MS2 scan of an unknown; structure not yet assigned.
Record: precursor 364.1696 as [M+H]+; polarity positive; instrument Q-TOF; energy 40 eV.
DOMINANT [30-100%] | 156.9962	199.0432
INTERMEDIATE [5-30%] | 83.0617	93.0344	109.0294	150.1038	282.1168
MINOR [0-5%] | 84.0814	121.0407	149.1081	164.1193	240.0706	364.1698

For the [M+H]+ case the neutral comes to 364.1696 - 1.0073 = 363.1623 Da.
Accurate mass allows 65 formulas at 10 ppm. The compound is C18H25N3O3S (+1.8 ppm, 8 rings plus double bonds).
The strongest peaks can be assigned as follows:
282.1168 C14H20NO3S+, loss of C4H6N2
199.0432 C9H11O3S+, loss of C9H15N3
156.9962 C6H5O3S+, loss of C12H21N3
150.1038 C8H12N3+, loss of C10H14O3S
93.0344 C6H5O+, loss of C12H21N3O2S
83.0617 C4H7N2+, loss of C14H19NO3S
Our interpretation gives 2-(1-methyl-1H-pyrazol-5-yl)-1-[4-(propan-2-yloxy)benzenesulfonyl]piperidine (C18H25N3O3S): CC(C)Oc1ccc(S(=O)(=O)N2CCCCC2c2ccnn2C)cc1
